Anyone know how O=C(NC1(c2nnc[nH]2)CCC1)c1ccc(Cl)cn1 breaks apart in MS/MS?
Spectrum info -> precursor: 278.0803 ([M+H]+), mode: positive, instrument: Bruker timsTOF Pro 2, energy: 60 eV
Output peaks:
-----
76.0183 11 C5H2N+
78.0346 42 C5H4N+
82.0403 22 C3H4N3+
95.0607 20 C5H7N2+
107.0484 59
111.9953 100 C5H3ClN+
120.0557 15 C6H6N3+
122.0720 54 C6H8N3+
-----
Collision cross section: 162.9
